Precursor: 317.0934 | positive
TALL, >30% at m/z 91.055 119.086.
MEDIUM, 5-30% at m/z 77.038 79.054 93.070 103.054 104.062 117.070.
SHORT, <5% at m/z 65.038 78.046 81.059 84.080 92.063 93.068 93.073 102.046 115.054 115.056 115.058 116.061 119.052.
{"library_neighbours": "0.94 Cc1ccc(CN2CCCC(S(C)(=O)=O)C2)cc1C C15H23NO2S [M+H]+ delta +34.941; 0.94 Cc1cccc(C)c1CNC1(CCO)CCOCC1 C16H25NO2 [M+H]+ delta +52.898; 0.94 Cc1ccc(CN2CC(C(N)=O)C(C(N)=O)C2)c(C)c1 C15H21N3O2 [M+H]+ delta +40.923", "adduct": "[M+Na]+", "neutral_mass": "294.1038", "formula": "C14H18N2O3S", "fragments": "119.086 C9H11+, 103.054 C8H7+, 91.055 C7H7+", "diagnostic_ions": "91.055 = benzyl/tropylium, 77.038 = phenyl", "groups": "sulfone; benzene ring", "smiles": "c1(C)nnc(C(C)S(=O)(=O)Cc2cc(C)ccc2C)o1", "name": "2-{1-[(2,5-dimethylphenyl)methanesulfonyl]ethyl}-5-methyl-1,3,4-oxadiazole", "instrument": "Bruker timsTOF Pro 2", "collision_energy": "60 eV", "ccs": "168.9"}
